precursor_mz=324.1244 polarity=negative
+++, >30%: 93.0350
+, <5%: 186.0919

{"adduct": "[M-H]-", "formula": "C19H19NO4", "fragments": "186.0919 C12H12NO-, 93.0350 C6H5O-", "rdbe": "11", "groups": "carboxylic acid; amide; benzene ring; pyrrolidine", "smiles": "O=C(O)C1CCCN1C(=O)c1ccc(COc2ccccc2)cc1", "name": "(2R)-1-[4-(phenoxymethyl)benzoyl]pyrrolidine-2-carboxylic acid", "instrument": "Bruker timsTOF Pro 2", "collision_energy": "40 eV", "ccs": "184.0"}
